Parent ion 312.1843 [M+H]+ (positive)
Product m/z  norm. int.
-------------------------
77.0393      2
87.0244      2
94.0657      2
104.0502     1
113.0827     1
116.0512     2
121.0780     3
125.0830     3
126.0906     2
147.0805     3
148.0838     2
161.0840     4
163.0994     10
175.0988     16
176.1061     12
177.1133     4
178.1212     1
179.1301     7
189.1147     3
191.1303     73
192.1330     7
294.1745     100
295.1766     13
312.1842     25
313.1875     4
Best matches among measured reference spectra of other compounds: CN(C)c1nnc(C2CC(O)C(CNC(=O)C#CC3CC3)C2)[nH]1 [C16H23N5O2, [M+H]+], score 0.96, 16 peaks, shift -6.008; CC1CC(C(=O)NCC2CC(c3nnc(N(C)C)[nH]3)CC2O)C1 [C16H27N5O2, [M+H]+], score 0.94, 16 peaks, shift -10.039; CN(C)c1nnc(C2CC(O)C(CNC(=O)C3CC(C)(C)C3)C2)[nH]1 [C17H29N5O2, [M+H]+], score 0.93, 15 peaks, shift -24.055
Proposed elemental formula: C14H22FN5O2
Precursor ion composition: C14H23FN5O2+
Q: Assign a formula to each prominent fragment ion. 294.1745 C14H21FN5O+
Name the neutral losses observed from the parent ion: H2O (water) to 294.1745
Tentative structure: c1(C2CC(O)C(CNC(=O)C3(F)CC3)C2)nnc(N(C)C)[nH]1
Which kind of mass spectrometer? Bruker timsTOF Pro 2
Energy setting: stepped 20/40/60 eV
